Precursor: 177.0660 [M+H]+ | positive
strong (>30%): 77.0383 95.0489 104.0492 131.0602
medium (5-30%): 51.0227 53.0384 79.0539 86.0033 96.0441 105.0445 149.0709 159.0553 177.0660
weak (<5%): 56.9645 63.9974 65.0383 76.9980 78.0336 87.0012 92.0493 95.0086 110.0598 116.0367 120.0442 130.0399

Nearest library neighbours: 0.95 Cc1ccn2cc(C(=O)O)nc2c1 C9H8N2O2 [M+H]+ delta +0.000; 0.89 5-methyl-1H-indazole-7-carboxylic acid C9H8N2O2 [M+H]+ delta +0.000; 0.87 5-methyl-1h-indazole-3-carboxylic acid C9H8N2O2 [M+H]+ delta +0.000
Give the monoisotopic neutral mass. 176.0586
Formulas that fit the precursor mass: C9H8N2O2 (+0.8 ppm)
Formula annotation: C9H8N2O2
What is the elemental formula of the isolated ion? C9H9N2O2+
Main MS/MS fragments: 159.0553 C9H7N2O+, 149.0709 C8H9N2O+, 131.0602 C8H7N2+
Proposed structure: OC(=O)c1ncn2ccc(C)cc12
Instrument: Orbitrap ID-X
CE: NCE 60%
